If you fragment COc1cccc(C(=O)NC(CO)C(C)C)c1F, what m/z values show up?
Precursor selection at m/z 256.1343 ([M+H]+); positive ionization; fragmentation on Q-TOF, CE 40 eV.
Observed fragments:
# ABUNDANT (>30%)
125.040 [C7H6FO+], 153.035 [C8H6FO2+]
# LESS ABUNDANT (5-30%)
77.039 [C6H5+], 95.029 [C6H4F+], 97.045 [C6H6F+], 110.017 [C6H3FO+], 112.032 [C6H5FO+]
# LOW ABUNDANCE (<5%)
127.056 [C7H8FO+]
